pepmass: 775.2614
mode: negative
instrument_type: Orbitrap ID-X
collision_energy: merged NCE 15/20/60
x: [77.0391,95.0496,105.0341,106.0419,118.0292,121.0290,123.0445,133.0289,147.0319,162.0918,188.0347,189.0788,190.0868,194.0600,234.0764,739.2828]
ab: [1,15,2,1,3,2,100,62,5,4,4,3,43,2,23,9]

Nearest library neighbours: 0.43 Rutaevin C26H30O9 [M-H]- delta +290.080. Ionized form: [M+Cl]-. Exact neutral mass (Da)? 740.2914. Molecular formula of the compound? C37H48N4O8S2. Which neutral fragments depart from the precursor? ClH (hydrogen chloride) to 739.2828. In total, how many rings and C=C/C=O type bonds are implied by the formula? 16. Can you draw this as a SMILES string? CCCCC1(CCCC)CN(c2ccccc2)c2cc(SC)c(OCC(=O)NC(C(=O)NC(CC)C(=O)O)c3ccc(O)cc3)cc2S(=O)(=O)N1. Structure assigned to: Odevixibat.
